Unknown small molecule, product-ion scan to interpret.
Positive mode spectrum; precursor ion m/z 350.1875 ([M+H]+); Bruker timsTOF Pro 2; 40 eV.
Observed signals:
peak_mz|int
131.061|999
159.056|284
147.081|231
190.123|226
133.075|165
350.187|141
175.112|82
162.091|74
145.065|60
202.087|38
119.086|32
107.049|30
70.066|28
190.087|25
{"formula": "C21H23N3O2", "groups": "amide, benzene ring, pyridine, pyrrolidine", "smiles": "C(=O)(Cc1c[nH]c2ncccc12)N1CCCC1c1ccc(OCC)cc1"}
